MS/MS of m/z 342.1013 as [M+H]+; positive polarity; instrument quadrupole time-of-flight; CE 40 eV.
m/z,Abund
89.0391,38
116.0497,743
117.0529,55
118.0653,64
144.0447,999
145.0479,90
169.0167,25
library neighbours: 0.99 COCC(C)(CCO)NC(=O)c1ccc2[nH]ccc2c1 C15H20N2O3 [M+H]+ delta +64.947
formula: C18H16ClN3O2
smiles: CCC(=O)Nc1ccc(Cl)c(NC(=O)c2cccc3cc[nH]c23)c1
